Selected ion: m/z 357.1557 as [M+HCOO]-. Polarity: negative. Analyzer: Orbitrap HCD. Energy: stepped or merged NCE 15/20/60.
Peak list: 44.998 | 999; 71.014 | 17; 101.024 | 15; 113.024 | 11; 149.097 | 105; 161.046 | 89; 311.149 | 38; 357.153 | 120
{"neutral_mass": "312.1573", "formula": "C16H24O6", "class": "Prenol lipids / Terpene glycosides", "smiles": "Cc1ccc(C(C)C)c(OC2OC(CO)C(O)C(O)C2O)c1", "name": "Thymol beta-D-glucopyranoside"}
